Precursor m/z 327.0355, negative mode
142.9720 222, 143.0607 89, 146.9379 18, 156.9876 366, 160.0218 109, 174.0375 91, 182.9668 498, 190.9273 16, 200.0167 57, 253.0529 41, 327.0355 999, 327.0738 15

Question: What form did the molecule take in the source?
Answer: [M-H]-
Question: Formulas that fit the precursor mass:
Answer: C11H15Cl2F5O (+2.3 ppm), C17H13ClN2OS (-2.9 ppm), C9H15Cl2FN6S (-3.7 ppm); 51 CHNOPSFCl formulas within 5 ppm
Question: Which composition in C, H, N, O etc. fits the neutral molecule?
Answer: C17H13ClN2OS
Question: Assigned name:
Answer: 2-[(4-chlorophenyl)sulfanyl]-N-(5-quinolinyl)acetamide
Question: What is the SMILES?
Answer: O=C(CSc1ccc(Cl)cc1)Nc1cccc2ncccc12
Question: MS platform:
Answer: Orbitrap ID-X
Question: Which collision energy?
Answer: NCE 20
